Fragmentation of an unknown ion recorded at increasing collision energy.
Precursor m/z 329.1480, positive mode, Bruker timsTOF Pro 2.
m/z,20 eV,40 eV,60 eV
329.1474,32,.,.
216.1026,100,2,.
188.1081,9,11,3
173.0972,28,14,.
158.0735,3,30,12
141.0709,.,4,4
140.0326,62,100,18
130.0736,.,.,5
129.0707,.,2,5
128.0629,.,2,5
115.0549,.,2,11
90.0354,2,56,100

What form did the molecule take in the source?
[M+H]+
Identify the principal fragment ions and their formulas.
216.1026 C13H14NO2+, 140.0326 C4H5F3NO+
Empirical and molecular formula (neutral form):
C16H19F3N2O2
Write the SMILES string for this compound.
N1(C(=O)N(C)CC(F)(F)F)Cc2ccc(OC)cc2C2(CC2)C1
